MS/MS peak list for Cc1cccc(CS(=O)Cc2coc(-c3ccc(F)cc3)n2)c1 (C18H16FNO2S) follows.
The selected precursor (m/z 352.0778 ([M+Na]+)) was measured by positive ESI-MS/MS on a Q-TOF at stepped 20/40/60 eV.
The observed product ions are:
#mz	Rel. Int.	Annotation
176.0269	0.22
247.0075	1.00	C10H7FNNaO2S+
352.0777	0.85	C18H16FNNaO2S+
